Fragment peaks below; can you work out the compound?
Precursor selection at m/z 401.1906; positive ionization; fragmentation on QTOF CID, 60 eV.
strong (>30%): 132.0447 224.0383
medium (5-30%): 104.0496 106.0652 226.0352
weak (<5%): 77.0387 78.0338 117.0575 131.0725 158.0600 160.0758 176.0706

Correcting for [M+H]+, the parent compound comes out at 401.1906 - 1.0073 = 400.1833 Da.
Taking C22H28N2O3S from the 106 candidates at 10 ppm (+3.1 ppm error, RDBE 10).
Main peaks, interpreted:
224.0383 C10H10NO3S+, loss of C12H19N
160.0758 C10H10NO+, loss of C12H19NO2S
132.0447 C8H6NO+, loss of C14H23NO2S
117.0575 C8H7N+, loss of C14H22NO3S
106.0652 C7H8N+, loss of C15H21NO3S
104.0496 C7H6N+, loss of C15H23NO3S
Interpreted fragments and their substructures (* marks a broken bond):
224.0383 *C(=O)c1ccc(N2CCCS2(=O)=O)cc1
The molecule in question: N-[2,6-bis(propan-2-yl)phenyl]-4-(1,1-dioxo-1lambda6,2-thiazolidin-2-yl)benzamide (C22H28N2O3S), SMILES CC(C)c1cccc(C(C)C)c1NC(=O)c1ccc(N2CCCS2(=O)=O)cc1.
